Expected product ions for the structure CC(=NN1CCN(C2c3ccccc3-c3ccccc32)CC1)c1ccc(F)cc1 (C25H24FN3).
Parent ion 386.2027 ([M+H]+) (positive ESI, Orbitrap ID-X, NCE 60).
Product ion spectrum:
>30%: 165.0701 [C13H9+]
5-30%: 83.0604 [C4H7N2+]	136.0559 [C8H7FN+]	138.0715 [C8H9FN+]
<5%: 56.0495 [C3H6N+]	84.0682 [C4H8N2+]	85.0760 [C4H9N2+]
